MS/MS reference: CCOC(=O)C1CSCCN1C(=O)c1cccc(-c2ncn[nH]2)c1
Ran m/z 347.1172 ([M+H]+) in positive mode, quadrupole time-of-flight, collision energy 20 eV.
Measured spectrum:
big peaks: 172.0514
mid-size peaks: 347.1182, 301.0760, 273.0810
small peaks: 144.0565
